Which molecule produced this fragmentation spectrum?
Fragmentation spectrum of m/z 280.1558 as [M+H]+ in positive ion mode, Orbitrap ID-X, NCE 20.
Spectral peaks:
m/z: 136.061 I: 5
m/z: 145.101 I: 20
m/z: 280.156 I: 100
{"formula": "C16H17N5", "smiles": "c1ccc2c(c1)CCCC2CNc1ncnc2[nH]ncc12"}
